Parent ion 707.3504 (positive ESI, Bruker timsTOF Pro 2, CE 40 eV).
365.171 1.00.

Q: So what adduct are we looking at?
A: [2M+Na]+
Q: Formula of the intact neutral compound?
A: C17H22N6O2
Q: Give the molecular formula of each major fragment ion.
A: 365.171 C17H22N6NaO2+
